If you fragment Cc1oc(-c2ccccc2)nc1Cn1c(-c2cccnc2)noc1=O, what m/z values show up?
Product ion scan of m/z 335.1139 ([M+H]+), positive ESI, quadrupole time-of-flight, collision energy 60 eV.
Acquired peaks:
(77.039, 9)(C6H5+) (93.045, 4) (104.050, 100) (105.034, 2) (120.056, 5)(C6H6N3+) (164.046, 6)(C7H6N3O2+) (172.076, 6)(C11H10NO+)
